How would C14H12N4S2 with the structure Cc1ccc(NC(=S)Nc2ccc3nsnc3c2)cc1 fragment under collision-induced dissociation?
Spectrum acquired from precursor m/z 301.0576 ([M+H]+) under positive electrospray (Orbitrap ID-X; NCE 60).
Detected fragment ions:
91.0539 [18]
92.0619 [7]
93.0571 [8]
108.0806 [11]
109.0646 [5]
119.0477 [12]
119.0602 [7]
123.0262 [11]
125.0166 [6]
136.0089 [2]
150.0372 [24]
151.0201 [3]
152.0277 [100]
193.9845 [3]
